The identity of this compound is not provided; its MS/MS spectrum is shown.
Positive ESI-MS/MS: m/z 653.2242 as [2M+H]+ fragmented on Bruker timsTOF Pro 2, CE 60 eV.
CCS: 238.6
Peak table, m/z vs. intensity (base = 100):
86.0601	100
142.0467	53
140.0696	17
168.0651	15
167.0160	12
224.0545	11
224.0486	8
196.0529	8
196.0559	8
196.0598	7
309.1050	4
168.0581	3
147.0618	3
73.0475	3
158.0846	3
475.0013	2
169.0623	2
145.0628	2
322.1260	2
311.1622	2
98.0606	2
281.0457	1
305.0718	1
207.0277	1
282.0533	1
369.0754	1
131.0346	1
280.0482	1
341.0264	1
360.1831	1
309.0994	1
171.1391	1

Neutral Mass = 326.1078
Precursor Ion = C30H33F4N4O8+
Fragments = 196.0598 C9H10NO4+; 168.0651 C8H10NO3+; 142.0467 C7H6F2N+; 140.0696 C7H10NO2+; 86.0601 C4H8NO+
Formula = C15H16F2N2O4
Rdbe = 8
Groups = carboxylic acid, amide, lactam, benzene ring, aryl fluoride
Smiles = O=C(O)CCCNC(=O)C1CC(=O)N(c2cc(F)cc(F)c2)C1
